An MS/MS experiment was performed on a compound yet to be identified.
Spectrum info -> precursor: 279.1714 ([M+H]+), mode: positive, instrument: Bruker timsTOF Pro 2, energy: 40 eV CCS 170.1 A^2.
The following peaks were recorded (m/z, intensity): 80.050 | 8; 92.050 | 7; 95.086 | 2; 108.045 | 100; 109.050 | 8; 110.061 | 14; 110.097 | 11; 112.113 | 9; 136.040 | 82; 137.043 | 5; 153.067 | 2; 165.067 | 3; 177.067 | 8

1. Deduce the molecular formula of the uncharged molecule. C15H22N2O3
2. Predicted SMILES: COCC1CCCN(C(=O)c2cc(C)nc(O)c2)CC1
